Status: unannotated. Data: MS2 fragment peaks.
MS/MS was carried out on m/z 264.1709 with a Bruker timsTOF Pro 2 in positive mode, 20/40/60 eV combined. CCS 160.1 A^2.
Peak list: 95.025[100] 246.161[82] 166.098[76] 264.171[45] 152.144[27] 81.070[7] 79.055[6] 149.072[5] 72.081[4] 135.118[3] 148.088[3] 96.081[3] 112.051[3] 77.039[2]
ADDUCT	[M+H]+
FORMULA	C14H21N3O2
NAME	7,7-dimethyl-9-(1H-pyrazole-3-carbonyl)-6-oxa-9-azaspiro[4.5]decane
SMILES	CC1(C)CN(C(=O)c2cc[nH]n2)CC2(CCCC2)O1
